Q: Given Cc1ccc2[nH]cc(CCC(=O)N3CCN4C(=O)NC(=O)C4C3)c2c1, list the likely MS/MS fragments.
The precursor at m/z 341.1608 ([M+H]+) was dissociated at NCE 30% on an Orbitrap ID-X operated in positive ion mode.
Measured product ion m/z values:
mz,intensity,formula
55.018,40,C3H3O+
144.080,999,C10H10N+
156.076,71,C6H10N3O2+
186.091,255,C12H12NO+
